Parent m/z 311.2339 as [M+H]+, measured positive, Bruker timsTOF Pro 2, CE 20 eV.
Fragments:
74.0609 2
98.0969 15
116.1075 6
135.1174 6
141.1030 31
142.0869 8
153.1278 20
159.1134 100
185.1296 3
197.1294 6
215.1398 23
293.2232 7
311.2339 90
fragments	293.2232 C17H29N2O2+, 215.1398 C10H19N2O3+, 197.1294 C10H17N2O2+, 159.1134 C7H15N2O2+, 153.1278 C10H17O+, 142.0869 C7H12NO2+, 141.1030 C7H13N2O+, 98.0969 C6H12N+
formula	C17H30N2O3
groups	alcohol; urea; piperidine
smiles	CC1(O)CCCN(C(=O)NC2CCOC3(CCCCC3)C2)C1
